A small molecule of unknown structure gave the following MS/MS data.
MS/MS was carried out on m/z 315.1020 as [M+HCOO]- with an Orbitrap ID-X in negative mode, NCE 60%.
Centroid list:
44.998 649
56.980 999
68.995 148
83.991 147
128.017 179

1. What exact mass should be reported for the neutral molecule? 270.1038
2. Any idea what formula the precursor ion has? C13H19N2O5S-
3. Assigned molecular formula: C12H18N2O3S
4. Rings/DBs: 5
5. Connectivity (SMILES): CC(O)c1ncc(C(=O)NC2(C)CCOCC2)s1
